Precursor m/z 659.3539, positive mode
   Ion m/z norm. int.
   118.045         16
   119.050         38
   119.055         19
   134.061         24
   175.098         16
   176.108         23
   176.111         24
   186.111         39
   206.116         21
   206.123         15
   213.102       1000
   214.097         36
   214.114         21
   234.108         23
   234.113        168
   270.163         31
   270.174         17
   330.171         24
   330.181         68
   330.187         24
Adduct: [2M+H]+
Formula: C18H23N3O3
Fragments: 330.181 C18H24N3O3+; 234.113 C13H16NO3+; 214.097 C12H12N3O+; 213.102 C13H13N2O+; 119.050 C8H7O+
Name: methyl 2-({3-[(3,5-dimethyl-1H-pyrazol-1-yl)methyl]phenyl}formamido)-2-methylpropanoate
Smiles: COC(=O)C(C)(C)NC(=O)c1cccc(Cn2nc(C)cc2C)c1
Instrument: Bruker timsTOF Pro 2
Collision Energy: 60 eV
Ccs: 250.4
